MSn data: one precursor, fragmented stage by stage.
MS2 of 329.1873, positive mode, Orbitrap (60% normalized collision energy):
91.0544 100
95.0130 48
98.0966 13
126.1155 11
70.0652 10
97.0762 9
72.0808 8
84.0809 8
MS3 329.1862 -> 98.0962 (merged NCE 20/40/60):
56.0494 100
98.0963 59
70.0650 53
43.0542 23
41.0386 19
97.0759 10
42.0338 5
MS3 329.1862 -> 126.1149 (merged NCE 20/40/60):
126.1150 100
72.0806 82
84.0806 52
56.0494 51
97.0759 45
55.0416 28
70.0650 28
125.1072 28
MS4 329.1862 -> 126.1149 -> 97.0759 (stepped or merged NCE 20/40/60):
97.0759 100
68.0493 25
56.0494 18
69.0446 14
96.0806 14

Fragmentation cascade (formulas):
C19H25N2O3+ -(C13H13NO3)-> C6H12N+
C19H25N2O3+ -(C12H11O3)-> C7H14N2+ -(C2H5)-> C5H9N2+
ADDUCT	[M+H]+
FORMULA	C19H24N2O3
SMILES	c1(C(=O)OC(C)CN2CCN(Cc3ccccc3)CC2)ccco1
